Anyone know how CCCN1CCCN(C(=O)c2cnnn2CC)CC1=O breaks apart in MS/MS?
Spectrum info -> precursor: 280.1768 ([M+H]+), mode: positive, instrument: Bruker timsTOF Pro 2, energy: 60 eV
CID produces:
68.014 74 C3H2NO+
72.082 52 C4H10N+
80.051 54 C5H6N+
82.030 100 C4H4NO+
82.066 52 C5H8N+
85.077 45 C4H9N2+
86.098 85 C5H12N+
96.020 97 C3H2N3O+
98.097 92 C6H12N+
111.093 41 C6H11N2+
127.124 68 C7H15N2+
137.072 61 C7H9N2O+
CCS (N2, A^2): 165.6
